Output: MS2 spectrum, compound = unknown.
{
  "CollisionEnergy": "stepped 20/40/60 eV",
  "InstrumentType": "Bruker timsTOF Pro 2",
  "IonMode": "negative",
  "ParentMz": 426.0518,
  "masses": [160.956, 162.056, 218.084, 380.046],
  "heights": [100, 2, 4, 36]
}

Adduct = [M+HCOO]-
Neutral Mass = 381.0535
Fragments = 380.046 C18H16Cl2NO4-; 218.084 C12H12NO3-; 160.956 C6H3Cl2O-
Neutral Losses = CH2O2 (formic acid from the adduct) to 380.046
Formula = C18H17Cl2NO4
Smiles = O=C1CCc2ccc(OCC(O)COc3c(Cl)cccc3Cl)cc2N1
